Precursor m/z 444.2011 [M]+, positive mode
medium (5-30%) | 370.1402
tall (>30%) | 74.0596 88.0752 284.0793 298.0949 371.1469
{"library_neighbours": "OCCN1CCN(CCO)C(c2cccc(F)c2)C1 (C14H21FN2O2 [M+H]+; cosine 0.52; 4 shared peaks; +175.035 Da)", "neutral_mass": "444.2009", "candidate_formulas": "C19H37FO6S2 (+0.2 ppm), C22H34ClFN2O2S (+0.7 ppm), C13H30FN8O6P (+1.5 ppm), C22H28N4O6 (+1.7 ppm), C20H33N2O7P (-2.0 ppm); 82 CHNOPSFCl formulas within 5 ppm", "formula": "C22H28N4O6", "fragments": "370.1402 C19H20N3O5+; 298.0949 C16H14N2O4+; 284.0793 C15H12N2O4+; 88.0752 C4H10NO+; 74.0596 C3H8NO+", "rdbe": "11", "class": "Benzenoids > Anthracenes > Anthraquinones", "smiles": "O=C1c2c(O)ccc(O)c2C(=O)c2c(NCCNCCO)ccc(NCCNCCO)c21", "name": "mitoxantrone", "instrument": "Orbitrap ID-X", "collision_energy": "NCE 20"}
